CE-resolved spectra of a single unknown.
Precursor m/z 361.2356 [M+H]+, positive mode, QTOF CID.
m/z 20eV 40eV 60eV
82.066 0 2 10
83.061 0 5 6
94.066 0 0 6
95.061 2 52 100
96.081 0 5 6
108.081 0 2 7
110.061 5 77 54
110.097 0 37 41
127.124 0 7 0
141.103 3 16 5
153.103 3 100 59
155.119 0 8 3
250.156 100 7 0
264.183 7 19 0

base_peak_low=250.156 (C13H20N3O2+); base_peak_high=95.061 (C5H7N2+)
formula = C18H28N6O2
smiles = Cc1nc(CN2CCC(CNC(=O)NCc3cnn(C)c3)CC2)oc1C
